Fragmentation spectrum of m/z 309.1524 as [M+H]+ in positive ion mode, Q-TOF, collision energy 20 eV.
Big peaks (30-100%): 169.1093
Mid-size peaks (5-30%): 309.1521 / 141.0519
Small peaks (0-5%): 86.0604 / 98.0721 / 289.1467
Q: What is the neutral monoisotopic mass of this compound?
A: 308.1449
Q: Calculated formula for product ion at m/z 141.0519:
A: C8H7F2+
Q: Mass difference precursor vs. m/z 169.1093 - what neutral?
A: C8H6F2
Q: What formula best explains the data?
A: C15H18F2N4O
Q: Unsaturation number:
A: 8
Q: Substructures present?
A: tertiary amine; benzene ring; morpholine; aryl fluoride
Q: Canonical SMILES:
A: CC(c1ccc(F)cc1F)N1CCOC(c2nncn2C)C1
